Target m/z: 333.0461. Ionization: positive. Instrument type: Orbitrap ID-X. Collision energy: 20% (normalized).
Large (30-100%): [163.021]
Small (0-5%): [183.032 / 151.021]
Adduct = [M+H]+
Candidate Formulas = C16H13ClN2O2S (+0.6 ppm), C7H14F5N2O3PS (+1.6 ppm), C10H17FO7S2 (-3.5 ppm); 55 CHNOPSFCl formulas within 5 ppm
Formula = C16H13ClN2O2S
Fragments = 183.032 C8H8ClN2O+; 163.021 C9H7OS+
Groups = urea; benzene ring; furan; thiophene; aryl chloride
Smiles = O=C(NCc1cc(-c2ccco2)cs1)Nc1ccccc1Cl
